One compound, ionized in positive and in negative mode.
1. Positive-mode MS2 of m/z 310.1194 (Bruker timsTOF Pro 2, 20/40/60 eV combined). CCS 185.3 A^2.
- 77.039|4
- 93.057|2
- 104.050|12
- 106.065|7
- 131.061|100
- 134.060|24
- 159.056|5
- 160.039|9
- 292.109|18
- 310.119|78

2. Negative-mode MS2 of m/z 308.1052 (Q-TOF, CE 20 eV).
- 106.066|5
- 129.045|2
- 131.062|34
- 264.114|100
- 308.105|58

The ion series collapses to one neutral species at 309.1121 from 310.1194 as [M+H]+; 309.1125 from 308.1052 as [M-H]-.
Formula	C17H15N3O3
Fragments	from the [M-H]- precursor, 264.114 C16H14N3O-, 131.062 C8H7N2-, 106.066 C7H8N-
Smiles	c1(CC(=O)Nc2ccc(C(=O)O)c(C)c2)c[nH]c2ncccc12
